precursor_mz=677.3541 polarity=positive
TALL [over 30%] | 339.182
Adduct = [2M+H]+
Formula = C19H22N4O2
Instrument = Bruker timsTOF Pro 2
Collision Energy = 40 eV
Ccs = 264.4
